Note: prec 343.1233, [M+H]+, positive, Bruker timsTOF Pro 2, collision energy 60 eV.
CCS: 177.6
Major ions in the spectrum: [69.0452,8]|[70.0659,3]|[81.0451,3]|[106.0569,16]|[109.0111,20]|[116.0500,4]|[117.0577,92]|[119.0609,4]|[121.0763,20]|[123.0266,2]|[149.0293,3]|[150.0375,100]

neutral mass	342.1150
fragments	150.0375 C8H8NS+, 121.0763 C7H9N2+, 117.0577 C8H7N+
diagnostic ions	70.0659 = pyrrolinium (proline/pyrrolidine immonium)
formula	C17H18N4O2S
groups	amide; lactam; thioether; benzene ring; pyrrolidine; imidazole
smiles	c1cccc2c1N(CC(=O)N1CCCC1c1ncc[nH]1)C(=O)CS2
